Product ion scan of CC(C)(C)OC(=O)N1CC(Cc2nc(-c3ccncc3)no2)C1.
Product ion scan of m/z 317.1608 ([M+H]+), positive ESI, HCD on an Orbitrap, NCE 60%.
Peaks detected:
+++ (30-100%) | 121.0395 [C6H5N2O+],188.0819 [C10H10N3O+],217.1086 [C11H13N4O+]
++ (5-30%) | 105.0446 [C6H5N2+],120.0555 [C6H6N3+],187.0741 [C10H9N3O+]
+ (0-5%) | 174.0663 [C9H8N3O+]
